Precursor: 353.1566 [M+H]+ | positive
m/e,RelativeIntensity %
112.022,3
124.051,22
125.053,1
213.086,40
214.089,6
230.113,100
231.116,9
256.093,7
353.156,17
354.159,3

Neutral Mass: 352.1482
Candidate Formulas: C16H27Cl2FN2O (+2.5 ppm), C9H20F4N6O4 (+3.1 ppm), C9H23F3N6O3S (-3.2 ppm), C15H21FN6OS (+3.3 ppm); 62 CHNOPSFCl formulas within 10 ppm
Formula: C15H21FN6OS
Groups: tertiary amine; urea; pyrrolidine; pyrazole; thiazole
Smiles: Cc1nc(CN2CC(F)CC2CNC(=O)Nc2ccnn2C)cs1
Instrument: Bruker timsTOF Pro 2
Collision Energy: 20 eV
Ccs: 181.7
